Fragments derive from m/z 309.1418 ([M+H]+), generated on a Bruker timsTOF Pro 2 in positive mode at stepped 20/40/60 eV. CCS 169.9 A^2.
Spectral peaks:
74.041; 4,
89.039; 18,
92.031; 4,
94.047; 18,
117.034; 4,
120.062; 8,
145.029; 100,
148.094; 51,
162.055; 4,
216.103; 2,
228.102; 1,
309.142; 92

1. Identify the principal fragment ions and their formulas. 148.094 C7H12F2N+; 145.029 C9H5O2+; 120.062 C5H8F2N+; 94.047 C3H6F2N+; 89.039 C7H5+
2. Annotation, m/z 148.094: C7H12F2N+
3. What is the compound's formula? C16H18F2N2O2
4. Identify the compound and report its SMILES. O=C(NCC1CCCN1CC(F)F)c1coc2ccccc12
5. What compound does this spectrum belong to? N-{[1-(2,2-difluoroethyl)pyrrolidin-2-yl]methyl}-1-benzofuran-3-carboxamide
